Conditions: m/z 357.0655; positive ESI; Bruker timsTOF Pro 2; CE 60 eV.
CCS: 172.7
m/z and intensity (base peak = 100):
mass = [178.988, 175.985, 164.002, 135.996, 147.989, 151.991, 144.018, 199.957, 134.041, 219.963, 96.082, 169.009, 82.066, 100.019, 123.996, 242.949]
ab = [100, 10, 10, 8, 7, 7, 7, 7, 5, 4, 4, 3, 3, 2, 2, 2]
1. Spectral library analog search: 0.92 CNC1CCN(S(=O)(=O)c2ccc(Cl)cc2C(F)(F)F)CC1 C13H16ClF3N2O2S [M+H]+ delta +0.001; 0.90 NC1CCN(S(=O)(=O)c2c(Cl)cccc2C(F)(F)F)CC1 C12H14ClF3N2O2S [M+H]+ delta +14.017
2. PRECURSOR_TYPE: [M+H]+
3. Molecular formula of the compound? C13H16ClF3N2O2S
4. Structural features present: primary amine; sulfonamide; benzene ring; piperidine; trifluoromethyl; aryl chloride
5. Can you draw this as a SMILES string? CC1CC(N)CCN1S(=O)(=O)c1ccc(Cl)cc1C(F)(F)F
